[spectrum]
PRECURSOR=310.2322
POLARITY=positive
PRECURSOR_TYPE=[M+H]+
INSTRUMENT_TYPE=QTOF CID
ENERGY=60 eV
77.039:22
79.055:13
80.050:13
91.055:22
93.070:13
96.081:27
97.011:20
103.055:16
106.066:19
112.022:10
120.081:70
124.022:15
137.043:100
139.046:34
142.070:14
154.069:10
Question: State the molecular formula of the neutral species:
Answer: C17H31N3S
Question: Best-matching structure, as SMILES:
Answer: CC1(C)CC(NCc2cnc(C(C)(C)C)s2)CC(C)(C)N1
